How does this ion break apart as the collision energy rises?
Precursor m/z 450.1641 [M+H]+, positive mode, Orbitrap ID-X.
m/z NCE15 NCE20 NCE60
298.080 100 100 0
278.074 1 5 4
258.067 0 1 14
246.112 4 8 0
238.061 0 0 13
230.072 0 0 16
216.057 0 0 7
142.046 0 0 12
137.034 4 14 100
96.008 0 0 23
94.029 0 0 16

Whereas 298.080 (C13H11F3N3O2+) is the most intense fragment under gentle conditions, 137.034 (C6H5N2O2+) prevails under harsh ones.
Fragments	298.080 C13H11F3N3O2+, 258.067 C13H9FN3O2+, 238.061 C13H8N3O2+, 142.046 C7H6F2N+, 137.034 C6H5N2O2+, 94.029 C5H4NO+
Formula	C22H22F3N3O4
Smiles	COCCOc1ccc(C2NC(=O)NC(C)=C2C(=O)Nc2ccccc2C(F)(F)F)cc1
